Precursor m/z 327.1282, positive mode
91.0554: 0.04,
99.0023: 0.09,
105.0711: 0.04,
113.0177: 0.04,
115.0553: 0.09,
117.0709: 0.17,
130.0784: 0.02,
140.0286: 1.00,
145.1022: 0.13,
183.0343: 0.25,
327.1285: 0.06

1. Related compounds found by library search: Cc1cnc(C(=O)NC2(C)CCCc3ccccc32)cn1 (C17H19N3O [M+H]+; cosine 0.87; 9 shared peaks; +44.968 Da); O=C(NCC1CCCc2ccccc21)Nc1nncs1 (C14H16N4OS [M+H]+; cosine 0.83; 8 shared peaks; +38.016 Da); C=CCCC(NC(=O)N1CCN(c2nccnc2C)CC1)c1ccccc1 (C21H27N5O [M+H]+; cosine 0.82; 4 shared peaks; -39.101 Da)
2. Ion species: [M+H]+
3. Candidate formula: C17H18N4OS
4. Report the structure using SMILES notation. N#Cc1c(C)nsc1NC(=O)NC1(c2ccccc2C)CCC1
5. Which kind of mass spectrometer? Bruker timsTOF Pro 2
6. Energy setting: 20/40/60 eV combined
7. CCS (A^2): 174.1
